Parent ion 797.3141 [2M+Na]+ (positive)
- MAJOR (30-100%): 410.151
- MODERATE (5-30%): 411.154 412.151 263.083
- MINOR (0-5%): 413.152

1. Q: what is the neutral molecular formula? C20H25N3O3S
2. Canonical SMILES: CC(NC(=O)N1CCCN(S(=O)(=O)c2ccccc2)CC1)c1ccccc1
3. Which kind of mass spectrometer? Bruker timsTOF Pro 2
4. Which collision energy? 60 eV
5. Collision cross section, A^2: 265.4
